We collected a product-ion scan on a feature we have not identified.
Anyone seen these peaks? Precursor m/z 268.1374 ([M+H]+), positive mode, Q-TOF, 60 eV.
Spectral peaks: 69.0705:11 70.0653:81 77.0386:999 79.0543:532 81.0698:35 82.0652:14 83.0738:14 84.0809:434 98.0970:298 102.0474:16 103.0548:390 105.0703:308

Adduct [M+H]+ -> M = 268.1374 - 1.0073 = 267.1301 Da
Taking C14H21NO2S from the 11 candidates at 10 ppm (+3.1 ppm error, RDBE 5).
Breaking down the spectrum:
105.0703 C8H9+, loss of C6H13NO2S
103.0548 C8H7+, loss of C6H15NO2S
84.0809 C5H10N+, loss of C9H12O2S; tetrahydropyridinium (piperidine type)
79.0543 C6H7+, loss of C8H15NO2S
77.0386 C6H5+, loss of C8H17NO2S; phenyl
Fragment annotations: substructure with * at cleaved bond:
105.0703 *c1ccc(C)c(C)c1
103.0548 *c1ccc(C)c(C)c1
84.0809 *C1CCCN(*)C1
The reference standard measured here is 1-(3,4-dimethylbenzenesulfonyl)-3-methylpiperidine, C14H21NO2S, Cc1ccc(S(=O)(=O)N2CCCC(C)C2)cc1C.
